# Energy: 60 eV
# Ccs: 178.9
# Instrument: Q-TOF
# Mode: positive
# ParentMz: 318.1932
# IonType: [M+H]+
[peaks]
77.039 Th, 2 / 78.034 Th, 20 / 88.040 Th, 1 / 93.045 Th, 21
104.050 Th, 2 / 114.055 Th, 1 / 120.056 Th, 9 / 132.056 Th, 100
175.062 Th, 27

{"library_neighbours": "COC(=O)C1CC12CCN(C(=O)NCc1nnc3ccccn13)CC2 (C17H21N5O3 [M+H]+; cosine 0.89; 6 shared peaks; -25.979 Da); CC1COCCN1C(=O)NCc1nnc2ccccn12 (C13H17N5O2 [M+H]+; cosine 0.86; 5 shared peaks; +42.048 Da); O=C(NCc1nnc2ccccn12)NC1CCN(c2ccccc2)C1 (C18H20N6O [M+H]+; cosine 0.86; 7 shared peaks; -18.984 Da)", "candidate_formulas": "C16H23N5O2 (+2.4 ppm), C14H28N3O3P (-2.9 ppm), C13H27ClF3N3 (+4.3 ppm); 15 CHNOPSFCl formulas within 10 ppm", "formula": "C16H23N5O2", "precursor_ion": "C16H24N5O2+", "rdbe": "8", "groups": "urea; pyridine; morpholine", "smiles": "CC(C)CC1COCCN1C(=O)NCc1nnc2ccccn12"}
